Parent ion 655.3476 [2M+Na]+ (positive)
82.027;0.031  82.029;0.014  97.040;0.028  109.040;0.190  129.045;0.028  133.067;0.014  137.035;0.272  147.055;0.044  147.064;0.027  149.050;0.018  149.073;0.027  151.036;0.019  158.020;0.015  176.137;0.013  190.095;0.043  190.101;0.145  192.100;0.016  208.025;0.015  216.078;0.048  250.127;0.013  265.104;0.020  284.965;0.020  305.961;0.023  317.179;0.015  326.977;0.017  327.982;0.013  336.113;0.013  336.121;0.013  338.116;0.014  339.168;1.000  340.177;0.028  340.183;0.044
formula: C18H24N2O3
fragments: 339.168 C18H24N2NaO3+; 109.040 C5H5N2O+; 82.027 C2H5NNaO+
rdbe: 8
smiles: C1CCC(Oc2ccc(C(=O)N(C)C(C)CC#N)cc2OC)C1
name: N-(1-cyanopropan-2-yl)-4-(cyclopentyloxy)-3-methoxy-N-methylbenzamide
instrument: Bruker timsTOF Pro 2
collision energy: 60 eV
ccs: 262.7
